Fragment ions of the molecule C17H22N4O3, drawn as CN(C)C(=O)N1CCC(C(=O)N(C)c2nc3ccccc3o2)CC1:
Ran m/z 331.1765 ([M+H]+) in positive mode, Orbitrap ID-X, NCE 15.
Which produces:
strong (>30%): 183.113 286.119
medium (5-30%): 331.176 149.071
weak (<5%): 155.118 72.045
